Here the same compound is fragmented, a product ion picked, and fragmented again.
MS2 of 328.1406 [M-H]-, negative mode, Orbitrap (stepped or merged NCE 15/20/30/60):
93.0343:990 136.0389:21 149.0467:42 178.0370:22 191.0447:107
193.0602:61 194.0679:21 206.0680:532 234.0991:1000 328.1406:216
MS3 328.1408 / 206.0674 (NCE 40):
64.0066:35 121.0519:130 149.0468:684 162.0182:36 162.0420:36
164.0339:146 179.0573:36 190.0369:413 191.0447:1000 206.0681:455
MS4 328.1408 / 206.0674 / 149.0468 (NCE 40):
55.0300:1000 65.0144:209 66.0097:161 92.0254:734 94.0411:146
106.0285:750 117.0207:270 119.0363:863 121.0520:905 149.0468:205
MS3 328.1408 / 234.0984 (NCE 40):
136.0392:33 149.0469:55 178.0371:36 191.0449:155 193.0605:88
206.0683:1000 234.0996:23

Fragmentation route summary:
C16H18N5O3-, minus C8H10O gives C8H8N5O2-, minus C2H3NO gives C6H5N4O-
C16H18N5O3-, minus C6H6O gives C10H12N5O2-
{"formula": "C16H19N5O3", "smiles": "Cn1c(=O)c2c(nc(N)n2CCCOc2ccccc2)n(C)c1=O"}
